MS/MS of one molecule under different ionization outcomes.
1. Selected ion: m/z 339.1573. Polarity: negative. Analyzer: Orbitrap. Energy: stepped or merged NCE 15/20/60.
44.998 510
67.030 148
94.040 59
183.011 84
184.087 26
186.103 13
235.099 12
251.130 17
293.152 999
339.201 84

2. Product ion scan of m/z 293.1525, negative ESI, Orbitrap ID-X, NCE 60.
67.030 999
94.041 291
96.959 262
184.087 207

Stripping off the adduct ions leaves 294.1591 from 339.1573 as [M+HCOO]-; 294.1598 from 293.1525 as [M-H]-.
FORMULA	C16H18N6
FRAGMENTS	from the [M-H]- precursor, 184.087 C11H10N3-; 94.041 C4H4N3-
SMILES	CC(C)c1ccc2ncnc(NCc3nccc(N)n3)c2c1
